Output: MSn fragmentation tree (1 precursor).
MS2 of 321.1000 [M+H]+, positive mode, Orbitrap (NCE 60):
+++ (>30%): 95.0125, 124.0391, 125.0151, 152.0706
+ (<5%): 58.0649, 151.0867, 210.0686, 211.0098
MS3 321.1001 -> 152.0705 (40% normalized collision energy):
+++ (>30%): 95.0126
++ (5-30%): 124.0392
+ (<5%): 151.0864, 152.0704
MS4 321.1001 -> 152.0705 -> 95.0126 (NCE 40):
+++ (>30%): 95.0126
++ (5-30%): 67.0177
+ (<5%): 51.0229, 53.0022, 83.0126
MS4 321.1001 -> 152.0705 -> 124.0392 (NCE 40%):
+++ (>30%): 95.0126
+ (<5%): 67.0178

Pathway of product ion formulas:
C16H18ClN2O3+ -(C8H8ClNO)-> C8H10NO2+ -(C3H7N)-> C5H3O2+
C16H18ClN2O3+ -(C8H8ClNO)-> C8H10NO2+ -(C2H4)-> C6H6NO2+
So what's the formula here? C16H17ClN2O3
Elucidated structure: O=C(Cc1ccc(Cl)cc1)NCCCNC(=O)c1ccco1
Compound: N-(3-{[(4-chlorophenyl)acetyl]amino}propyl)furan-2-carboxamide
